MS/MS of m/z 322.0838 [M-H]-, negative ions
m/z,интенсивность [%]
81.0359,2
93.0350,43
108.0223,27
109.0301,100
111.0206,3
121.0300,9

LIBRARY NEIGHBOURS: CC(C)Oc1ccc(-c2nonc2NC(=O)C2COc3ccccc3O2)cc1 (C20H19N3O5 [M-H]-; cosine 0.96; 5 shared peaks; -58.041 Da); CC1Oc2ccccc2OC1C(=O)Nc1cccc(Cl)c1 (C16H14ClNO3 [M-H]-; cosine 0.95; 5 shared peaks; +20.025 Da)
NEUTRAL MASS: 323.0906
FORMULA: C17H13N3O4
FRAGMENTS: 121.0300 C7H5O2-; 109.0301 C6H5O2-; 108.0223 C4H2N3O-; 93.0350 C6H5O-
SMILES: O=C(Nc1nonc1-c1ccccc1)C1COc2ccccc2O1
NAME: N-(4-phenyl-1,2,5-oxadiazol-3-yl)-2,3-dihydro-1,4-benzodioxine-2-carboxamide
INSTRUMENT: Bruker timsTOF Pro 2
COLLISION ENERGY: 60 eV
CCS: 173.9
